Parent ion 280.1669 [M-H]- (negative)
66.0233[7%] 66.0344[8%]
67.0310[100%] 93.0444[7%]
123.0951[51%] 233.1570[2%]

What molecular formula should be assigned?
C14H23N3O3
Proposed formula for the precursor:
C14H22N3O3-
Groups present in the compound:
carboxylic acid, amide, pyrazole
Assigned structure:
CCCC(C)(NC(=O)c1cnn(C(C)(C)C)c1)C(=O)O
MS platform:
Bruker timsTOF Pro 2
Energy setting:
60 eV
CCS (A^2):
179.6
